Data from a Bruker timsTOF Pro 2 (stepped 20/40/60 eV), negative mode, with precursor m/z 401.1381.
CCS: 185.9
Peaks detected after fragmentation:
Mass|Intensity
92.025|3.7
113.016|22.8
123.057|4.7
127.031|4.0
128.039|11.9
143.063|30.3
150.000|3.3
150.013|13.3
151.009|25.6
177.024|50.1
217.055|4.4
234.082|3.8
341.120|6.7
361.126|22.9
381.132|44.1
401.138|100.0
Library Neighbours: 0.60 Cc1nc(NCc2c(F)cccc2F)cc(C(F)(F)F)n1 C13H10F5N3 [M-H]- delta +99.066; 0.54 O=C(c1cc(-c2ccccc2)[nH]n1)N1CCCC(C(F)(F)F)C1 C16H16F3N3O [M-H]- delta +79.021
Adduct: [M-H]-
Formula: C16H21F3N6OS
Precursor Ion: C16H20F3N6OS-
Smiles: O=C(NCC1CC(Nc2ncnc3scnc23)C1)C(C)N(C)CC(F)(F)F
